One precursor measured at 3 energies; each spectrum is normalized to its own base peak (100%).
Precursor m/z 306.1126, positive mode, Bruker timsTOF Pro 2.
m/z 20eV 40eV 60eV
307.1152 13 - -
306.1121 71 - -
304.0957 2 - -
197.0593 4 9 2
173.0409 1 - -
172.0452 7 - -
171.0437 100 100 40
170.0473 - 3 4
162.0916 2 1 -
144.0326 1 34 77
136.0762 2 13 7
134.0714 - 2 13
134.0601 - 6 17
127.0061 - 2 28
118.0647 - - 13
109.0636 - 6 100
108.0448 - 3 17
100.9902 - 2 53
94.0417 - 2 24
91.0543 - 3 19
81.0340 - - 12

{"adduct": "[M+H]+", "fragments": "171.0437 C6H8ClN4+, 136.0762 C8H10NO+, 134.0714 C7H8N3+, 134.0601 C8H8NO+, 118.0647 C8H8N+, 108.0448 C6H6NO+", "formula": "C14H16ClN5O", "smiles": "Nc1ncnc(N2CCN(c3ccc(O)cc3)CC2)c1Cl"}
